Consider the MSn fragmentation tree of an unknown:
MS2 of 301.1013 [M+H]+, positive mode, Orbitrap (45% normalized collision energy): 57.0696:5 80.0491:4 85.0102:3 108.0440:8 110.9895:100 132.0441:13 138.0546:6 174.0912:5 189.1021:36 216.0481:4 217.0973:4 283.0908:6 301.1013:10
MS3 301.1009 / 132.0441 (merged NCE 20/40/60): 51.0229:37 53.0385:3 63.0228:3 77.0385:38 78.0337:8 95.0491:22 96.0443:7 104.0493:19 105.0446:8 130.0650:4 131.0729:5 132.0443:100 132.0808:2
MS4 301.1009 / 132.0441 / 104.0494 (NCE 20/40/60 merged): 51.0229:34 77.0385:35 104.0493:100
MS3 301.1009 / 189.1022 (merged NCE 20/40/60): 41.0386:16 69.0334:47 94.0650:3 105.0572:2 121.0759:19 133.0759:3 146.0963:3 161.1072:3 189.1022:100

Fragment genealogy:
C16H17N2O2S+, minus C8H11NOS gives C8H6NO+, minus CO gives C7H6N+
C16H17N2O2S+, minus C5H4OS gives C11H13N2O+
Question: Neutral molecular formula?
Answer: C16H16N2O2S
Question: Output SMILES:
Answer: Cc1cc(NC(=O)c2ccsc2)ccc1N1CCCC1=O
